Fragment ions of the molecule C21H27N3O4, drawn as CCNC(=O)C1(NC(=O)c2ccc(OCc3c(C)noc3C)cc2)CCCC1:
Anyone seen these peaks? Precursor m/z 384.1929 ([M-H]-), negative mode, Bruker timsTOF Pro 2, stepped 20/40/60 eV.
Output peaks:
{"peakList": [[92.027,34],[93.035,33],[120.022,35],[181.098,2],[202.088,100],[274.133,10],[275.141,37],[384.193,66]]}
CCS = 206.5
